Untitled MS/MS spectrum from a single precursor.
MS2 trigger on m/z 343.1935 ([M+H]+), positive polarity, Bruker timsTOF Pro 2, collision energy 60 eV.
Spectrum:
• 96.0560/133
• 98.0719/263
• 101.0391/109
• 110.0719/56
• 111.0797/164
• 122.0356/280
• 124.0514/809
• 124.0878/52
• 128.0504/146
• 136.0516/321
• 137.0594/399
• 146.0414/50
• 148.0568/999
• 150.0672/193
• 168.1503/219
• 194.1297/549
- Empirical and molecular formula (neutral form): C19H23FN4O
- Annotation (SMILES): CC(C)CCc1cc(NC(=O)Cc2c[nH]c3cc(F)ccc23)n(C)n1
